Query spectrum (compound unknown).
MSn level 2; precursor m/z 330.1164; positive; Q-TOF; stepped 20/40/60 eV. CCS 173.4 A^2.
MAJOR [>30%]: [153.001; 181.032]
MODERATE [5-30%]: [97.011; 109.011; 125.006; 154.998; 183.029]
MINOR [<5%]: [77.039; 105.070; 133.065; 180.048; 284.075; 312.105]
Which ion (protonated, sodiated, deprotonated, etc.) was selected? [M+H]+
Which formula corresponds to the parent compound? C18H19NO3S
Give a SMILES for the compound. CCS(=O)c1ccccc1C(=O)NC1c2ccccc2CC1O
